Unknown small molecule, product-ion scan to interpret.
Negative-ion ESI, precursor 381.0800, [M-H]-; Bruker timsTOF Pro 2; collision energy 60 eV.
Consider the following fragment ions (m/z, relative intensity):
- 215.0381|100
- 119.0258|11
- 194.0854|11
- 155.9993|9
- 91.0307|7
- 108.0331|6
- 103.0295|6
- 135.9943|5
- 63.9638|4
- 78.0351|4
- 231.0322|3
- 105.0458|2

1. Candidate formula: C16H19ClN4O3S
2. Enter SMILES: CN(Cc1cccc(Cl)c1)C(=O)Nc1ccc(S(=O)(=O)N(C)C)cn1
3. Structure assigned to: 1-[(3-chlorophenyl)methyl]-3-[5-(dimethylsulfamoyl)pyridin-2-yl]-1-methylurea
